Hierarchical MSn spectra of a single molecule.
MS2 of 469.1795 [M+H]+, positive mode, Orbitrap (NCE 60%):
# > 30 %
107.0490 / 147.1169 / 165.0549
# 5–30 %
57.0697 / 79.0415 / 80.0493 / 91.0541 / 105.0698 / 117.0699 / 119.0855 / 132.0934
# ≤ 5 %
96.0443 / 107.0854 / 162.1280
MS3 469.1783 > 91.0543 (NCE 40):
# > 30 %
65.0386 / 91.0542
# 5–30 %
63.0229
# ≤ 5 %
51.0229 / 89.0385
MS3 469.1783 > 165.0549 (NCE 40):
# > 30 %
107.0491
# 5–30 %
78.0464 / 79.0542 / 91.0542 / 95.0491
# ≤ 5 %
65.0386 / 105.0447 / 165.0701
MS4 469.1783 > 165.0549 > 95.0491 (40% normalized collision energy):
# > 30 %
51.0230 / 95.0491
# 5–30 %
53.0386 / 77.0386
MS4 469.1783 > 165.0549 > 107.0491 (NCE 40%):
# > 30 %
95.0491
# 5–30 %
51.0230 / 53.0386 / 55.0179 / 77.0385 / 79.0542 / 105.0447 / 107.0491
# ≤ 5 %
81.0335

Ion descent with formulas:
C25H29N2O5S+ -(C18H22N2O5S)-> C7H7+
C25H29N2O5S+ -(C16H20N2O2S)-> C9H9O3+ -(C3H2O2)-> C6H7O+
C25H29N2O5S+ -(C16H20N2O2S)-> C9H9O3+ -(C2H2O2)-> C7H7O+
{"formula": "C25H28N2O5S", "class": "Phenoxyacetic acid derivatives", "name": "Evatanepag", "smiles": "c1(S(=O)(=O)N(Cc2ccc(C(C)(C)C)cc2)Cc2cccc(OCC(=O)O)c2)cccnc1"}
